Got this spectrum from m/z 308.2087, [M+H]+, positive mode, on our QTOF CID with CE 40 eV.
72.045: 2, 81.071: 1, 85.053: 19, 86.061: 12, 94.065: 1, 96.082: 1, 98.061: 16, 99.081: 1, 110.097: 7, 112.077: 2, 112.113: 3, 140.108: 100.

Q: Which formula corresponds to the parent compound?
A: C15H25N5O2
Q: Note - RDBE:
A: 6
Q: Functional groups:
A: tertiary amine; morpholine
Q: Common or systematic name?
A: 3-cyclopropyl-4-({1-[(oxan-4-yl)methyl]-1H-1,2,3,4-tetrazol-5-yl}methyl)morpholine
Q: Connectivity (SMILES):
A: C1CC(Cn2nnnc2CN2CCOCC2C2CC2)CCO1
